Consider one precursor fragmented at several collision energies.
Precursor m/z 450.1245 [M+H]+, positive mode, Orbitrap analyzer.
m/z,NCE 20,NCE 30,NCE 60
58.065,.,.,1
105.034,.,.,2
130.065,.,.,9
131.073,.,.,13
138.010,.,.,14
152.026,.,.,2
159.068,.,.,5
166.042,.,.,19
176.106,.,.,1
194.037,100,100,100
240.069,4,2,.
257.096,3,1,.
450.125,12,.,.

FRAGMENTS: 194.037 C10H9ClNO+, 166.042 C9H9ClN+, 138.010 C7H5ClN+, 131.073 C9H9N+
FORMULA: C21H24ClN3O4S
SMILES: CCN(CC)S(=O)(=O)c1ccc(C(=O)NC2CC(=O)N(c3ccc(Cl)cc3)C2)cc1
